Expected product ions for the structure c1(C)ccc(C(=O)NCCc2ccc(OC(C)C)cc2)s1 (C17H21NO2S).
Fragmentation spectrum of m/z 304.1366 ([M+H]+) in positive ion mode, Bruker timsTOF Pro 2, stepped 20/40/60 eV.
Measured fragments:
> 30 %: 121.065 125.006
5–30 %: 77.038 91.054 93.070 103.054 163.112 304.137
≤ 5 %: 97.011
